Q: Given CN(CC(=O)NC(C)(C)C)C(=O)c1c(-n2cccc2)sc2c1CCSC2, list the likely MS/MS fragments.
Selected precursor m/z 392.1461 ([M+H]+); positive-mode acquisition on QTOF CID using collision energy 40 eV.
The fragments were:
| m/z | rel. int. | ion |
|---|---|---|
| 152.9832 | 2 | C7H5S2+ |
| 180.9776 | 13 | C8H5OS2+ |
| 187.0441 | 2 |  |
| 202.0318 | 12 | C11H8NOS+ |
| 215.0405 | 3 | C12H9NOS+ |
| 220.0260 | 3 | C11H10NS2+ |
| 248.0204 | 100 | C12H10NOS2+ |
| 250.0178 | 12 |  |
